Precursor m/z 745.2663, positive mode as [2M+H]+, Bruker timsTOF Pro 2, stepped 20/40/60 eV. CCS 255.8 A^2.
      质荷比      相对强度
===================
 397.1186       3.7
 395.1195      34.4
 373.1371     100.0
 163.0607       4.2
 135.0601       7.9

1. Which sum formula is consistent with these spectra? C20H21FN2O2S
2. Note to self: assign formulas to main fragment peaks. 135.0601 C9H8F+
3. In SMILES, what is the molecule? O=C(c1ccsc1)N1CCCN(C(=O)C2(c3ccc(F)cc3)CC2)CC1
4. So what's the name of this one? 1-[1-(4-fluorophenyl)cyclopropanecarbonyl]-4-(thiophene-3-carbonyl)-1,4-diazepane
